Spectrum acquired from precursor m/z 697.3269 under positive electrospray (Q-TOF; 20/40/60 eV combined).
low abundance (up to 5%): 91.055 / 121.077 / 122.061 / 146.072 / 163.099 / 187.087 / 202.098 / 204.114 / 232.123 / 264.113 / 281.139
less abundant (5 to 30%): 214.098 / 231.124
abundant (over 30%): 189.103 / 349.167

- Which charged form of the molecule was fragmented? [2M+H]+
- Elemental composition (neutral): C20H20N4O2
- Any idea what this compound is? N-(4-{[(5-benzyl-1,2,4-oxadiazol-3-yl)methyl]amino}phenyl)cyclopropanecarboxamide
- 2D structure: O=C(Nc1ccc(NCc2noc(Cc3ccccc3)n2)cc1)C1CC1
